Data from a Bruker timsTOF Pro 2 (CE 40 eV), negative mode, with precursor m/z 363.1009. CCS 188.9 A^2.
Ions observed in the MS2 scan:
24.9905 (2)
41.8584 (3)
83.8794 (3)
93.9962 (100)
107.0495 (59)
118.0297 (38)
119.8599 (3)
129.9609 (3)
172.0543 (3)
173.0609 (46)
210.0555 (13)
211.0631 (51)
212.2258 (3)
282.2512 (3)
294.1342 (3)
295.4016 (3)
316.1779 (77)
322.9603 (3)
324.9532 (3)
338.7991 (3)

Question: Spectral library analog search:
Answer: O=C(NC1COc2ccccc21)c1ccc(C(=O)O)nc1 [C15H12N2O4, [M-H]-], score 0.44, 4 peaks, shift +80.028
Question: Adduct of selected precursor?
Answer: [M-H]-
Question: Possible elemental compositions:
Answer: C17H20N2O5S (-3.1 ppm), C8H16F4N8O2S (+7.9 ppm), C12H21ClF4N4S (-8.2 ppm); 123 CHNOPSFCl formulas within 10 ppm
Question: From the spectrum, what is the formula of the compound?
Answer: C17H20N2O5S
Question: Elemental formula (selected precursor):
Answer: C17H19N2O5S-
Question: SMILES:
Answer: CNS(=O)(=O)c1cc(C(=O)N(Cc2ccccc2OC)C2CC2)co1
Question: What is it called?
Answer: N-cyclopropyl-N-[(2-methoxyphenyl)methyl]-5-(methylsulfamoyl)furan-3-carboxamide
